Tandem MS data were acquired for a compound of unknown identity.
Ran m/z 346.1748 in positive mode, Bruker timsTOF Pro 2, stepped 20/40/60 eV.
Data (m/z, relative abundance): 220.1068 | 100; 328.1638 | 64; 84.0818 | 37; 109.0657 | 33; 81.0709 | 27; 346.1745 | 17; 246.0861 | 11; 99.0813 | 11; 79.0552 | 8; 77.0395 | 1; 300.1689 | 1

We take [M+H]+, so the intact neutral weighs 346.1748 - 1.0073 = 345.1675 Da.
Elemental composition C16H22F3N3O2 (+3.2 ppm, RDBE 6), picked from 46 formulas within 10 ppm.
Top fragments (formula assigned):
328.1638 C16H21F3N3O+, loss of water (H2O)
246.0861 C10H11F3N3O+, loss of C6H12O
220.1068 C9H13F3N3+, loss of C7H10O2
99.0813 C6H11O+, loss of C10H12F3N3O
84.0818 C5H10N+, loss of C11H13F3N2O2; tetrahydropyridinium (piperidine type)
81.0709 C6H9+, loss of C10H14F3N3O2
The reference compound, O=C(N1CCCC(n2ccc(C(F)(F)F)n2)C1)C1(O)CCCCC1, has the formula C16H22F3N3O2.
